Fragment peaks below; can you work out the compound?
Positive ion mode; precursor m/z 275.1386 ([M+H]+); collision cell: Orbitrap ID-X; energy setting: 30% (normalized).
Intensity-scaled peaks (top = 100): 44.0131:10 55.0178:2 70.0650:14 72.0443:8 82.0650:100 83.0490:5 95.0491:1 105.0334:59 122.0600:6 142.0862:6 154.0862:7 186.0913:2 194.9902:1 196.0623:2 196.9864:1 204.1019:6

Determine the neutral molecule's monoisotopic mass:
274.1317
Main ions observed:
204.1019 C12H14NO2+; 154.0862 C8H12NO2+; 122.0600 C7H8NO+; 105.0334 C7H5O+; 82.0650 C5H8N+; 72.0443 C3H6NO+; 70.0650 C4H8N+; 44.0131 CH2NO+
Identify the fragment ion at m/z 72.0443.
C3H6NO+
Lost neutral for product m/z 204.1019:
C3H5NO
What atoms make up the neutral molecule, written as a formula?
C15H18N2O3
Total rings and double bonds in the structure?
8
Predicted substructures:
amide, lactam, benzene ring, piperidine
Inferred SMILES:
CC1OC2(CCN(C(=O)c3ccccc3)CC2)NC1=O
